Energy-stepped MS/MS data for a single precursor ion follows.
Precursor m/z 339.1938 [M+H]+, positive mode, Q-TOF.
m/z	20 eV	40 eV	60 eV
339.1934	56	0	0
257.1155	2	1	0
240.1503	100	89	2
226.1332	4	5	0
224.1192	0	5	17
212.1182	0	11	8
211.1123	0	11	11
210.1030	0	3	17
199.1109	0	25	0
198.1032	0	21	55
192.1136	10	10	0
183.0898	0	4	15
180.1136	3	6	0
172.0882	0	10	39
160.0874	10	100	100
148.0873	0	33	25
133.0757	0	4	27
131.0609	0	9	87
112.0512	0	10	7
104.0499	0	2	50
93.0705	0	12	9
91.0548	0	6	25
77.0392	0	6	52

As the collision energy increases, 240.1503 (C15H18N3+) gives way to 160.0874 (C9H10N3+) as the dominant ion.
Question: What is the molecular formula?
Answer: C18H22N6O
Question: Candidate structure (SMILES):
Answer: Cc1cc(C)c(C#N)c(N2CCC(C3CC3)C2c2n[nH]c(=O)n2C)n1
